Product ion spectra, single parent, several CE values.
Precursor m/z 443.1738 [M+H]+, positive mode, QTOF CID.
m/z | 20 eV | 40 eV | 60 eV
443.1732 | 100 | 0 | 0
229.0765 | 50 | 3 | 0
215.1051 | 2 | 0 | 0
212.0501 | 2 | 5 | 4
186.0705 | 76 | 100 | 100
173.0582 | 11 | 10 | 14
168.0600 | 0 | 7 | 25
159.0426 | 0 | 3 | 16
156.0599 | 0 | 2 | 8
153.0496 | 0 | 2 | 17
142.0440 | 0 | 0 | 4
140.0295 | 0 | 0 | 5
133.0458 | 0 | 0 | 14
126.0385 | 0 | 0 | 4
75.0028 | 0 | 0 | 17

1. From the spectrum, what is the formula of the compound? C20H25F3N4O2S
2. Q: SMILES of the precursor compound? C1CC(c2nnc(NC(=O)NC(CC(C)C)c3cccc(C(F)(F)F)c3)s2)CCO1
